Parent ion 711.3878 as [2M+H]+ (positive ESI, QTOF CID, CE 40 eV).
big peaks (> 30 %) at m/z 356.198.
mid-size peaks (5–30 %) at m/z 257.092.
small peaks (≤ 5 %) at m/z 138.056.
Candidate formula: C20H25N3O3. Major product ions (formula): 356.198 C20H26N3O3+; 257.092 C14H13N2O3+. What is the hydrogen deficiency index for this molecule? 10. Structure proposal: CC(C)c1ocnc1C(=O)Nc1ccc(C(=O)N2CCCCC2C)cc1.
